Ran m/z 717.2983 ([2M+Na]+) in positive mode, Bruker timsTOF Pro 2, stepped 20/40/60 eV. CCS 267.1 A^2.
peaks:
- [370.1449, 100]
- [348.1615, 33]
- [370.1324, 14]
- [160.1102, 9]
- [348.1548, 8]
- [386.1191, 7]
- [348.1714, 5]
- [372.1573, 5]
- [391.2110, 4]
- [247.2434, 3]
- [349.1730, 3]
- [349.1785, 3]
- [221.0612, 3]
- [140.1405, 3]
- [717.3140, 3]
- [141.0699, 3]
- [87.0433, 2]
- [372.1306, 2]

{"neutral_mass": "347.1555", "formula": "C19H25NO3S", "fragments": "370.1449 C19H25NNaO3S+; 160.1102 C9H15NNa+", "groups": "amide, thioether, benzene ring, piperidine", "smiles": "O=C(CSc1ccc2c(c1)OCCO2)N1CCCC2CCCCC21", "name": "1-(decahydroquinolin-1-yl)-2-(2,3-dihydro-1,4-benzodioxin-6-ylsulfanyl)ethan-1-one"}
